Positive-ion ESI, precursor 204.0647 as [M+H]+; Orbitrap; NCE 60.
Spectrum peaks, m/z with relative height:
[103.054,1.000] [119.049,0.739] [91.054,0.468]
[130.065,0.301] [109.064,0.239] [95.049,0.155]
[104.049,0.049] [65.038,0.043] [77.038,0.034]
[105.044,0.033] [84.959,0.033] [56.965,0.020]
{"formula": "C11H9NO3", "smiles": "Cc1ccc(-c2ocnc2C(=O)O)cc1"}
